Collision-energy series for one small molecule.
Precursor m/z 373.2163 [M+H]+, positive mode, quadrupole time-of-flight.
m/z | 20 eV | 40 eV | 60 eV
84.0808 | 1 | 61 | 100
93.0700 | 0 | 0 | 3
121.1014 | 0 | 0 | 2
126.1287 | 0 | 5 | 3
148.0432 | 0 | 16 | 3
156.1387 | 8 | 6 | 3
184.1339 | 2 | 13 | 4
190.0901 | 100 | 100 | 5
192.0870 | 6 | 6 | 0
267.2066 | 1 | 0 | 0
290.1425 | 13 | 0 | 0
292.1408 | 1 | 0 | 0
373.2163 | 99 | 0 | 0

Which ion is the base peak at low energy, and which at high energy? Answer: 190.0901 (C8H16NO2S+) and 84.0808 (C5H10N+), respectively.
1. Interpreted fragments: 190.0901 C8H16NO2S+, 184.1339 C10H18NO2+, 148.0432 C5H10NO2S+, 84.0808 C5H10N+
2. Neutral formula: C18H32N2O4S
3. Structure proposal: CCCS(=O)(=O)N1CCCCC1C(=O)N1CCCC2(CCOCC2)C1
